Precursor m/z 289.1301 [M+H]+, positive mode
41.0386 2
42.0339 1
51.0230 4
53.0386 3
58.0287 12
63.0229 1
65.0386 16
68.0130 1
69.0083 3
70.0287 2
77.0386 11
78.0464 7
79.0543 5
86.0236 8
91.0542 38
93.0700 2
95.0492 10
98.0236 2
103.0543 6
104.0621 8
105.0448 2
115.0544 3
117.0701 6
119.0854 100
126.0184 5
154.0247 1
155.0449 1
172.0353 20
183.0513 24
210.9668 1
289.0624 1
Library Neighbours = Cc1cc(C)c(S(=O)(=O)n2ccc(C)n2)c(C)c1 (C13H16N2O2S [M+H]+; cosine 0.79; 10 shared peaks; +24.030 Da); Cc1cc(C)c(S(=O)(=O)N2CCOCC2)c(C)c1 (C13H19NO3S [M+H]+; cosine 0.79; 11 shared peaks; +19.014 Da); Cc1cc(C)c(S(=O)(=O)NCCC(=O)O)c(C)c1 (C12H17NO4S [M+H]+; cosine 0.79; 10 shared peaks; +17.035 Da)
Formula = C14H16N4O3
Smiles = N(Cc1c(C)cccc1C)C(=O)c1cn(CC(=O)O)nn1
Instrument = Orbitrap ID-X, MSn scans merged into one pseudo-MS2
Collision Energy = NCE 15/20/40/60 merged
